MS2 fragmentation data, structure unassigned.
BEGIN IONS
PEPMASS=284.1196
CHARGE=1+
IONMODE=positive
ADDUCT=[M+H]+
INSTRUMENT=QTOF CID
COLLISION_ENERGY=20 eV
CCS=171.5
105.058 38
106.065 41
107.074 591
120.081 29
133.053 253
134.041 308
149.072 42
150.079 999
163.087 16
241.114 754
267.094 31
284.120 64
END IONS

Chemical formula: C16H14FN3O. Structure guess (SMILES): Cc1c(NCc2cc(C#N)ccc2F)cccc1C(N)=O. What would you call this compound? 3-{[(5-cyano-2-fluorophenyl)methyl]amino}-2-methylbenzamide.
